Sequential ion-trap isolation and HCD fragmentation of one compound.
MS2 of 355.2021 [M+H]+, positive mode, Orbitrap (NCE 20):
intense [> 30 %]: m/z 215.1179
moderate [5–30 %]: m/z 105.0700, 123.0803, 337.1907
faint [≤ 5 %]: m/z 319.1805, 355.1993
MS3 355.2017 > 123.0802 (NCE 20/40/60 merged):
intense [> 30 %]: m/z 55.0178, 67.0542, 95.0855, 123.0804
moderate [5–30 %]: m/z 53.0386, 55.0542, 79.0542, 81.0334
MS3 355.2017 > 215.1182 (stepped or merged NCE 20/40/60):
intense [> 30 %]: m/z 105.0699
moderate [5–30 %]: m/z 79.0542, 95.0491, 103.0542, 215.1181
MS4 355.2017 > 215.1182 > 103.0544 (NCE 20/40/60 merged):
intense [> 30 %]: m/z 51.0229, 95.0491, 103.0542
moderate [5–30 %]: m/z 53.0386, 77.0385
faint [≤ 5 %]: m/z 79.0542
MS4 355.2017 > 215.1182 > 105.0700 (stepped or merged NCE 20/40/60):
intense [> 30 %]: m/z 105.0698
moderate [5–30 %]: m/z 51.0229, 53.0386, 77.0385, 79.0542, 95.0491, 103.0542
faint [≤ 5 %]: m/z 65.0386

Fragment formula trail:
C21H27N2O3+ -(C13H16N2O2)-> C8H11O+
C21H27N2O3+ -(C8H12O2)-> C13H15N2O+ -(C5H8N2O)-> C8H7+
C21H27N2O3+ -(C8H12O2)-> C13H15N2O+ -(C5H6N2O)-> C8H9+
Formula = C21H26N2O3
Smiles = Cc1ccc(Cn2cccc(NC(=O)CC3(O)CCCCC3)c2=O)cc1
